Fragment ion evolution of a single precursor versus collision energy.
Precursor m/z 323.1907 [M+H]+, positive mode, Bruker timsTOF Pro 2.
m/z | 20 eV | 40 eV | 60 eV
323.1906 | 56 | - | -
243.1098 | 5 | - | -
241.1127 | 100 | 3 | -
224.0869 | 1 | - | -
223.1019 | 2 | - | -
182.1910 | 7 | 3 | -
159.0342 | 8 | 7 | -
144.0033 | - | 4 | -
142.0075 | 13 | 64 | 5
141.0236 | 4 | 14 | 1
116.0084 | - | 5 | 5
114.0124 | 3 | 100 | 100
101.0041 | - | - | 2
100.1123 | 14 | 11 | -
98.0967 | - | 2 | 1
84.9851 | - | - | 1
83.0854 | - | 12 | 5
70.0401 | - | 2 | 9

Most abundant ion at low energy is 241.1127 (C10H17N4OS+); at high energy it is 114.0124 (C3H4N3S+).
{"fragments": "241.1127 C10H17N4OS+; 142.0075 C4H4N3OS+; 141.0236 C4H5N4S+; 114.0124 C3H4N3S+; 100.1123 C6H14N+; 83.0854 C6H11+", "formula": "C16H26N4OS", "smiles": "O=C(CSc1nnc[nH]1)N(C1CCCCC1)C1CCCCC1"}
